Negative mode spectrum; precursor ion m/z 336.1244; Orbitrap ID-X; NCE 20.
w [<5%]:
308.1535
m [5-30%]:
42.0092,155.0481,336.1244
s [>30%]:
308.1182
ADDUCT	[M-H]-
NEUTRAL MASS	337.1327
PRECURSOR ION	C21H14N5-
FORMULA	C21H15N5
RDBE	17
GROUPS	benzene ring; indole
SMILES	c1ccc(-c2ccc(-n3nnnc3-c3c[nH]c4ccccc34)cc2)cc1
